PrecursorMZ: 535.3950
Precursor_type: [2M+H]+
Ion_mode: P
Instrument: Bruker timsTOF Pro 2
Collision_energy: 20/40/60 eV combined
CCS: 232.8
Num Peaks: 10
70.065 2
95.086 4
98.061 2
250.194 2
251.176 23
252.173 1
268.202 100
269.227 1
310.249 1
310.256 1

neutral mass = 267.1947
formula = C14H25N3O2
fragments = 268.202 C14H26N3O2+; 251.176 C14H23N2O2+; 95.086 C7H11+
smiles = CC(=O)N1CCC(C(=O)N2CCCC(C)C2CN)C1
name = 1-{3-[2-(aminomethyl)-3-methylpiperidine-1-carbonyl]pyrrolidin-1-yl}ethan-1-one
